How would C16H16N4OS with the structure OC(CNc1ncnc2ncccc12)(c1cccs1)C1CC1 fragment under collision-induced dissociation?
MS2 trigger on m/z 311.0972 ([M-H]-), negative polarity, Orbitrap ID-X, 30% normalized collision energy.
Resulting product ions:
82.9955 (6, C4H3S-), 145.0512 (5, C7H5N4-), 159.0667 (9, C8H7N4-), 227.0928 (100, C12H11N4O-)
